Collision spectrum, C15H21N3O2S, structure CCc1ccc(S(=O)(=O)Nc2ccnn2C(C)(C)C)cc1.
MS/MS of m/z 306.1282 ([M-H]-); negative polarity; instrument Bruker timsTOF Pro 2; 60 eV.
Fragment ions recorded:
105.072 <100> <C8H9->
169.034 <73> <C8H9O2S->
63.963 <44> <O2S->
122.072 <19> <C6H8N3->
121.065 <17>
65.015 <5> <C3HN2->
106.043 <5>
248.052 <4>
81.034 <4>
CCS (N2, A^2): 174.2
